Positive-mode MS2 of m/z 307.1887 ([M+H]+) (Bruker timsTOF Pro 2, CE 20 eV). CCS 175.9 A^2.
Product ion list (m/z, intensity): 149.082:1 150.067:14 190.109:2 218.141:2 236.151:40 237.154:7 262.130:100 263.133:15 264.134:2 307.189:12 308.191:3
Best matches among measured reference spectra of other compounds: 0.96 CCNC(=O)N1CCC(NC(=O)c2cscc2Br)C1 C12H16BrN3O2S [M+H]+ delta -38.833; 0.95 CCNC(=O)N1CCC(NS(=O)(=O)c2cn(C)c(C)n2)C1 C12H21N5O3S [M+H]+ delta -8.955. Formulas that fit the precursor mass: C14H22N6O2 (+3.3 ppm), C9H22F4N6O (+7.5 ppm), C13H26N2O6 (+7.6 ppm), C11H26N6O2S (-7.7 ppm), C11H23F5N4 (-9.4 ppm); 20 CHNOPSFCl formulas within 10 ppm. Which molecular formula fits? C14H22N6O2. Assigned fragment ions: 262.130 C12H16N5O2+, 236.151 C11H18N5O+, 150.067 C7H8N3O+. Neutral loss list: C2H7N (dimethylamine or ethylamine) to 262.130. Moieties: amide, urea, pyrrolidine. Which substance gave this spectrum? 5-(dimethylamino)-N-[1-(ethylcarbamoyl)pyrrolidin-3-yl]pyrazine-2-carboxamide. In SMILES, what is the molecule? CCNC(=O)N1CCC(NC(=O)c2cnc(N(C)C)cn2)C1.
